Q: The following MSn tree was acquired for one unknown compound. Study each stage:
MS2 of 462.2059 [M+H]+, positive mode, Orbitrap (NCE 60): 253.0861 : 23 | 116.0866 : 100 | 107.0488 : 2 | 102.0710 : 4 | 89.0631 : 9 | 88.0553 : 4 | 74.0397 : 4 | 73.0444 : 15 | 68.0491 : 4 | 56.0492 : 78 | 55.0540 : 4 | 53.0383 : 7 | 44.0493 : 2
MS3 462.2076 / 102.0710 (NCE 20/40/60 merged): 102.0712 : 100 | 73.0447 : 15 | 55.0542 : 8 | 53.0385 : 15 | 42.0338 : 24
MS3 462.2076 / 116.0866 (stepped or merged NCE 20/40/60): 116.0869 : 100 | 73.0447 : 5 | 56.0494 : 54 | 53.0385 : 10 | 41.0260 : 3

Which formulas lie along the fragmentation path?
C28H29FNO4+, minus C23H20O4 gives C5H9FN+
C28H29FNO4+, minus C22H18O4 gives C6H11FN+
FORMULA	C28H28FNO4
SMILES	c1c(O)cccc1C1=C(C)c2cc(O)ccc2OC1c1ccc(OCCN2CC(CF)C2)cc1
